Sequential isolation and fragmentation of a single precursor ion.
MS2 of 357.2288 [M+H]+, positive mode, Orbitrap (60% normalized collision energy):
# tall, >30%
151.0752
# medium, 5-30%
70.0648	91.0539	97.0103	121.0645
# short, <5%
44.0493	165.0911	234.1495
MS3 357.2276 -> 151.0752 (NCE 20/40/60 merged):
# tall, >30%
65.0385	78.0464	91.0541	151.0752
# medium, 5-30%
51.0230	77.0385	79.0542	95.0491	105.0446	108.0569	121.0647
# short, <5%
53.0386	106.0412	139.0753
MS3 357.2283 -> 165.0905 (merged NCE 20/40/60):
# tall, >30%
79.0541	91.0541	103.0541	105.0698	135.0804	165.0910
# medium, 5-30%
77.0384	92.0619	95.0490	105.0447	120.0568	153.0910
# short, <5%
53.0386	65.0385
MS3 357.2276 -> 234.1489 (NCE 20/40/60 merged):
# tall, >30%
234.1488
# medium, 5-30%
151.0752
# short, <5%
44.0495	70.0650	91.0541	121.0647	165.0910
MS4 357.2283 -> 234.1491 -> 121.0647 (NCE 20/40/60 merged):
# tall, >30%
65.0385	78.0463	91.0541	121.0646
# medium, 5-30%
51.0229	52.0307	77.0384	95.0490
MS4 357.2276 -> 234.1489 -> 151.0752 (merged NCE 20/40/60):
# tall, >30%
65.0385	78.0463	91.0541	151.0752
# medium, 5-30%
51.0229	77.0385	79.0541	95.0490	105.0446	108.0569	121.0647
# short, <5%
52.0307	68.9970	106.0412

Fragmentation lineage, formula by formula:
C20H29N4O2+ -(C11H18N4)-> C9H11O2+
C20H29N4O2+ -(C10H16N4)-> C10H13O2+
C20H29N4O2+ -(C6H9N3)-> C14H20NO2+ -(C6H11NO)-> C8H9O+
C20H29N4O2+ -(C6H9N3)-> C14H20NO2+ -(C5H9N)-> C9H11O2+
Question: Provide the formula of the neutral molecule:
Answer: C20H28N4O2
Question: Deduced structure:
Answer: COc1cc(CN2CCCC(N(C)c3ncc(C)cn3)C2)cc(OC)c1
